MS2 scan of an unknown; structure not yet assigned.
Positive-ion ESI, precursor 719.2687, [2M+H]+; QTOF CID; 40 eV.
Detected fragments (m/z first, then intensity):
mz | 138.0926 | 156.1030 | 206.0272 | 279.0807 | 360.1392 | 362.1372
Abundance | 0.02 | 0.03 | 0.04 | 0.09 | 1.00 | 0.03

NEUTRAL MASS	359.1304
PRECURSOR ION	C36H43N6O6S2+
FRAGMENTS	206.0272 C10H8NO2S+
FORMULA	C18H21N3O3S
RDBE	10
GROUPS	amide; lactam; thioether; benzene ring
SMILES	O=C1CCSc2ccc(C(=O)N3CC(NC(=O)C4CCC4)C3)cc2N1
NAME	N-[1-(4-oxo-2,3,4,5-tetrahydro-1,5-benzothiazepine-7-carbonyl)azetidin-3-yl]cyclobutanecarboxamide
